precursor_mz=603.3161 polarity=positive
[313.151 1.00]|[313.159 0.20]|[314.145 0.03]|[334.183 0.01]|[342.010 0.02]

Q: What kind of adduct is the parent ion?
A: [2M+Na]+
Q: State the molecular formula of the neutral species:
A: C16H22N2O3
Q: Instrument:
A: Bruker timsTOF Pro 2
Q: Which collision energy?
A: stepped 20/40/60 eV
Q: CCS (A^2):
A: 246.8
